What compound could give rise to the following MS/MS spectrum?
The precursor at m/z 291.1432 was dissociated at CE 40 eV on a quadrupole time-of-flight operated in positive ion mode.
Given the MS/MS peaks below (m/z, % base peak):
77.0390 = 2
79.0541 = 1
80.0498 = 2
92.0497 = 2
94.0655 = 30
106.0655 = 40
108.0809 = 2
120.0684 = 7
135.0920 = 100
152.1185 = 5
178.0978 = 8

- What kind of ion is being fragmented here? [M+H]+
- From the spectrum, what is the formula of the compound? C12H17F3N4O
- Translate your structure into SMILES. CN(C)c1cccc(CNC(=O)NCCC(F)(F)F)n1
